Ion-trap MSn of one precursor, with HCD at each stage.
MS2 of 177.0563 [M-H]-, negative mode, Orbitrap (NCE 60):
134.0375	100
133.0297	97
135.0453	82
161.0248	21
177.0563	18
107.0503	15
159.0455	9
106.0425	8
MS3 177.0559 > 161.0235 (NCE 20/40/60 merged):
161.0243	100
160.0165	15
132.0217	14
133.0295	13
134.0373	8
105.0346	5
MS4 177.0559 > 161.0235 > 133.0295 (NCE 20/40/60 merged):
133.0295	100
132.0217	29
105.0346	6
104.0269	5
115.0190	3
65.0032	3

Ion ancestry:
C10H9O3- -(CH4)-> C9H5O3- -(CO)-> C8H5O2-
FORMULA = C10H10O3
NP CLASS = Shikimates and Phenylpropanoids / Phenylpropanoids (C6-C3)
SMILES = CC(=O)C=Cc1ccc(O)c(O)c1
NAME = Osmundacetone
MAIN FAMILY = Hymenochaetaceae
